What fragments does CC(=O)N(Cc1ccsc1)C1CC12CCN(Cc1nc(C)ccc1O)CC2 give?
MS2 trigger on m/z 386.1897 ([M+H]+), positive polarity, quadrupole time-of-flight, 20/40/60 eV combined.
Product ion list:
mass | abundance | annotation
386.191 | 100 | C21H28N3O2S+
97.011 | 59 | C5H5S+
265.138 | 52 | C14H21N2OS+
122.061 | 44 | C7H8NO+
94.066 | 12 | C6H8N+
110.097 | 9 | C7H12N+
126.038 | 8 | C6H8NS+
108.081 | 5 | C7H10N+
168.049 | 3 | C8H10NOS+
236.112 | 3 | C13H18NOS+
206.101 | 2 | C12H16NS+
